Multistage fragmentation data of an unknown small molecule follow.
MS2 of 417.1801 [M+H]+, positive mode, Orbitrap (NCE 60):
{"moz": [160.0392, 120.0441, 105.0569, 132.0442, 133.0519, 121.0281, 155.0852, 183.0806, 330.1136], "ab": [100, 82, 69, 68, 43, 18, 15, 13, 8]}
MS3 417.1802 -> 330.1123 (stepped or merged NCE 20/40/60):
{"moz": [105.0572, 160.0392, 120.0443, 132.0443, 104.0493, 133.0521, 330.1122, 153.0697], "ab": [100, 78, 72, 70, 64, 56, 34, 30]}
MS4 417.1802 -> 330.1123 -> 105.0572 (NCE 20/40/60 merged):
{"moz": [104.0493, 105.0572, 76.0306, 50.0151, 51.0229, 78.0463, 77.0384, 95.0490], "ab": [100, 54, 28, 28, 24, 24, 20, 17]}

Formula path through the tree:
C25H25N2O4+ -(C4H9NO)-> C21H16NO3+ -(C14H9O3)-> C7H7N+
{"formula": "C25H24N2O4", "smiles": "c1(OCC(=O)Nc2ccc(C(=O)N3CCOCC3)cc2)ccc(-c2ccccc2)cc1", "name": "2-(biphenyl-4-yloxy)-N-[4-(morpholin-4-ylcarbonyl)phenyl]acetamide"}
